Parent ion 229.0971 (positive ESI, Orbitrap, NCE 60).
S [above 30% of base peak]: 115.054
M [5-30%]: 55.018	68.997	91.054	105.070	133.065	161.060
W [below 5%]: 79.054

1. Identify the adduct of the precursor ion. [M+H]+
2. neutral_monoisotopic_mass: 228.0899
3. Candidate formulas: C13H12N2O2 (-0.2 ppm), C5H14ClFN6O (-1.5 ppm), C10H16ClF3 (+2.5 ppm), C8H13ClN6 (+3.5 ppm), C7H18Cl2N4 (-4.5 ppm); 7 CHNOPSFCl formulas within 5 ppm
4. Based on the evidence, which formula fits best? C13H12N2O2
5. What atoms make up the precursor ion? C13H13N2O2+
6. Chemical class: Phenylpropanoids and polyketides > Cinnamic acids and derivatives > Cinnamic acids
7. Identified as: ozagrel
8. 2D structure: O=C(O)C=Cc1ccc(Cn2ccnc2)cc1
